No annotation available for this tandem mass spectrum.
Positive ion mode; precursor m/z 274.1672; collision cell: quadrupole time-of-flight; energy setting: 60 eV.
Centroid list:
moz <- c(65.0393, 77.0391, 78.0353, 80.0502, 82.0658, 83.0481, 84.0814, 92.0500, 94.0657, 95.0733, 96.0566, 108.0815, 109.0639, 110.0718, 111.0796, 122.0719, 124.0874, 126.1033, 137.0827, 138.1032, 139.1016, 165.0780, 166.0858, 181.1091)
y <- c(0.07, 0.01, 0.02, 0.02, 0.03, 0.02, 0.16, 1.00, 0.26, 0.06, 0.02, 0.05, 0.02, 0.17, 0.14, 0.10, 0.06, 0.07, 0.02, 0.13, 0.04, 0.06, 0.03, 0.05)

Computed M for [M+H]+: 274.1672 - 1.0073 = 273.1599
Candidates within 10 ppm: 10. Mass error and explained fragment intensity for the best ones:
C11H20FN5O2 -0.7 ppm, 96%
C12H24N3O2P -2.5 ppm, 92%
C13H24ClN3O -3.2 ppm, 49%
C14H19N5O +3.5 ppm, 98%
C11H23N5OS -8.8 ppm, 97%
Equal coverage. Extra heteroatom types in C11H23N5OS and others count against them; C14H19N5O stands (+3.5 ppm, RDBE 8).
Taking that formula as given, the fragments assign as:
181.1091 C8H13N4O+, loss of C6H7N
165.0780 C7H9N4O+, loss of C7H11N
138.1032 C7H12N3+, loss of C7H8N2O
126.1033 C6H12N3+, loss of C8H8N2O
124.0874 C6H10N3+, loss of C8H10N2O
122.0719 C6H8N3+, loss of C8H12N2O
110.0718 C5H8N3+, loss of C9H12N2O
94.0657 C6H8N+, loss of C8H12N4O
92.0500 C6H6N+, loss of C8H14N4O
Fragmentation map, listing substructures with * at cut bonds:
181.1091 *C(=O)NCc1nnc(C(C)C)n1C
138.1032 *Cc1nnc(C(C)C)n1C
126.1033 *c1nnc(C(C)C)n1C
124.0874 *c1nnc(C(C)C)n1C
Output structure Cc1cccc(C(=O)NCc2nnc(C(C)C)n2C)n1, formula C14H19N5O.
